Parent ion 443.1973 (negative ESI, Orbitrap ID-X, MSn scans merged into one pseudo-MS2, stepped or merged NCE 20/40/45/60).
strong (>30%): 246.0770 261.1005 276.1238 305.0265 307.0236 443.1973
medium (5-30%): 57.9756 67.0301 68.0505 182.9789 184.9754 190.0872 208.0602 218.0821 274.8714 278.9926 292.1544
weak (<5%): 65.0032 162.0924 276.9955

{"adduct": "[M-H]-", "fragments": "292.1544 C16H22NO4-, 276.1238 C15H18NO4-, 261.1005 C14H15NO4-, 218.0821 C12H12NO3-, 190.0872 C11H12NO2-", "formula": "C24H29FN2O5", "smiles": "c1(C(=O)N2CCCC(C)(C(=O)NCc3ccc(F)cc3)C2)cc(OC)c(OC)c(OC)c1"}
